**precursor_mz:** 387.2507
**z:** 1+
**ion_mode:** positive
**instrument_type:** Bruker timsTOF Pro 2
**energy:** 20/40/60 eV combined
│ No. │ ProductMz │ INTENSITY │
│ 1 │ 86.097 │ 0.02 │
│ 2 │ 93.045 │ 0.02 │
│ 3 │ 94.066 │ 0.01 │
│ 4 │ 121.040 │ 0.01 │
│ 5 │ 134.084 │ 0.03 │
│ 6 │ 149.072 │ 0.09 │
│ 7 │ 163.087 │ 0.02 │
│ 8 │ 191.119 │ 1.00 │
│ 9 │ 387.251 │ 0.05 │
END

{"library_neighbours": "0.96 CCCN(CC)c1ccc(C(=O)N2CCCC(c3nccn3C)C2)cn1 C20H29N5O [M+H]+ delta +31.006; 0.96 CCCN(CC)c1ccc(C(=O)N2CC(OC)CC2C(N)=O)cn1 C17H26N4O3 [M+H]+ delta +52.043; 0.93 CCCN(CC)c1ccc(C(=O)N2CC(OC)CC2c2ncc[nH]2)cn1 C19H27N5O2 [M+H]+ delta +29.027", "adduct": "[M+H]+", "formula": "C20H30N6O2", "fragments": "191.119 C11H15N2O+, 149.072 C8H9N2O+", "name": "5-{3-[3-(dimethylamino)-1,2,4-oxadiazol-5-yl]piperidine-1-carbonyl}-N-ethyl-N-propylpyridin-2-amine", "smiles": "CCCN(CC)c1ccc(C(=O)N2CCCC(c3nc(N(C)C)no3)C2)cn1"}
